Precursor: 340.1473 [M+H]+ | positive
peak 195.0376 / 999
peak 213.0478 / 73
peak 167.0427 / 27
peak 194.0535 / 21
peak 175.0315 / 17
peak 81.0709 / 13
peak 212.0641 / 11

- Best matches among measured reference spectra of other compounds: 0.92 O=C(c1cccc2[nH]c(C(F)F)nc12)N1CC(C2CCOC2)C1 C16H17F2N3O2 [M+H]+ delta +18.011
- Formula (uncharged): C16H19F2N3O3
- What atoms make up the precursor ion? C16H20F2N3O3+
- Product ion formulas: 195.0376 C9H5F2N2O+
- Name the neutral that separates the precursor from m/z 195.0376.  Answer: C7H15NO2
- Best-matching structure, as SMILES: O=C(NC1(CCO)CCOCC1)c1cccc2[nH]c(C(F)F)nc12
- Instrument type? Bruker timsTOF Pro 2
- Which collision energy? 40 eV
- Collision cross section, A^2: 174.5
